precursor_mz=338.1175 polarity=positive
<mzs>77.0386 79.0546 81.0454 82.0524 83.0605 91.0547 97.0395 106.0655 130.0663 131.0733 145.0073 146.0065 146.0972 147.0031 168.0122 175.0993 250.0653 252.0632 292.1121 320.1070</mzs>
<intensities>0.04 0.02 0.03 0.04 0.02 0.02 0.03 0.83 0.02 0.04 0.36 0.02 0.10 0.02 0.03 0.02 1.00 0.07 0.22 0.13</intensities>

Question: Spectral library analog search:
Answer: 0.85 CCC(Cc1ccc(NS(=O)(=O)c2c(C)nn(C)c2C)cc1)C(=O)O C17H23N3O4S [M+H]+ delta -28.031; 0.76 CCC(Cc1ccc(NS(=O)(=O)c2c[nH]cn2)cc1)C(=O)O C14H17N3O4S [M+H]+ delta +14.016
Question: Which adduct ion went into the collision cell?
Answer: [M+H]+
Question: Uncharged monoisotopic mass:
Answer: 337.1096
Question: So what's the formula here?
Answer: C15H19N3O4S
Question: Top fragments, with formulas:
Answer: 320.1070 C15H18N3O3S+; 292.1121 C14H18N3O2S+; 250.0653 C11H12N3O2S+; 146.0972 C10H12N+; 145.0073 C4H5N2O2S+; 131.0733 C9H9N+; 106.0655 C7H8N+; 82.0524 C4H6N2+
Question: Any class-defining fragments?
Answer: 77.0386 = phenyl
Question: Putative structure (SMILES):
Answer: c1(NS(=O)(=O)c2cn[nH]c2C)ccc(CC(CC)C(=O)O)cc1
Question: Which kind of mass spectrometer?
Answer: Bruker timsTOF Pro 2
Question: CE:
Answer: 20/40/60 eV combined
Question: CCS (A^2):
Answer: 173.3
